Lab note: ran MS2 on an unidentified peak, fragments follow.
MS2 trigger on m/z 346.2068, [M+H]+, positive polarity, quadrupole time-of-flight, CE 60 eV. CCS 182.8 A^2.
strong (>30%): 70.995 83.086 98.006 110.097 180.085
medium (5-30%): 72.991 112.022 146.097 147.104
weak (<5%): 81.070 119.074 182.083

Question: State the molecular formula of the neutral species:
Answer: C18H27N5S
Question: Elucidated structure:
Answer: Cc1nnc2n1CC(CNCc1csc(C3CCCCC3)n1)CC2
